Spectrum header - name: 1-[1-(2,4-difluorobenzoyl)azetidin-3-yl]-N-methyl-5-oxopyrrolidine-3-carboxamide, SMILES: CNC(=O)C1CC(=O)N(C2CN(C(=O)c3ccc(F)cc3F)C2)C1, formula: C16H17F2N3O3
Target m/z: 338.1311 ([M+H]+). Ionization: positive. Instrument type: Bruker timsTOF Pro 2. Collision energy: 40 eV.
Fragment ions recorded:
{[86.0606, 3] [96.0813, 6] [113.0202, 4] [114.0558, 7] [122.0611, 3] [126.0558, 35] [140.0713, 12] [141.0153, 100] [155.0826, 3] [169.0979, 4] [181.0980, 9] [199.1083, 19]}
